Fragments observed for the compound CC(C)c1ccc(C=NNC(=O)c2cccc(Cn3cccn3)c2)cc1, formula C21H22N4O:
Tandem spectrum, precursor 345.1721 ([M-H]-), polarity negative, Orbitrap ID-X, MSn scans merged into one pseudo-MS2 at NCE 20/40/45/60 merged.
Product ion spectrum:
BIG PEAKS: 317.1658, 345.1721
MID-SIZE PEAKS: 41.9982, 67.0300, 102.0348, 143.0502, 144.0580, 159.0814, 182.0721
SMALL PEAKS: 157.0769, 200.0825
